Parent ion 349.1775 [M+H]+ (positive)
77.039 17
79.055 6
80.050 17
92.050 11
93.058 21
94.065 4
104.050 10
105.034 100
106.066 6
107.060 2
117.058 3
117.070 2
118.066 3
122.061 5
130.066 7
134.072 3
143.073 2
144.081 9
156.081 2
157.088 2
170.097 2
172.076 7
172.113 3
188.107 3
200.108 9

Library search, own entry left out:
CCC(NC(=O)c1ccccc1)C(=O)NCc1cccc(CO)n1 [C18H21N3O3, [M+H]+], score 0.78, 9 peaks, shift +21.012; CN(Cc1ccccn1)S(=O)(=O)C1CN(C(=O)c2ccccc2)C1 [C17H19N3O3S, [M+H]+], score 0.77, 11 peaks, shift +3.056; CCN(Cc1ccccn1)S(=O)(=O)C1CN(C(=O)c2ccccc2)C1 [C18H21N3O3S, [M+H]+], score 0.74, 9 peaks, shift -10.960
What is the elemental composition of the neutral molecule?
C19H20N6O
Determine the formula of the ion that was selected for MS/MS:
C19H21N6O+
Give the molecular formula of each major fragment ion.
105.034 C7H5O+; 93.058 C6H7N+; 77.039 C6H5+
Precursor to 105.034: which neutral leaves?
C12H16N6
Compound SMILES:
O=C(NC1(c2nnn(Cc3ccncc3)n2)CCCC1)c1ccccc1
Instrument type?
Bruker timsTOF Pro 2
Which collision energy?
40 eV
CCS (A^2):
188.0
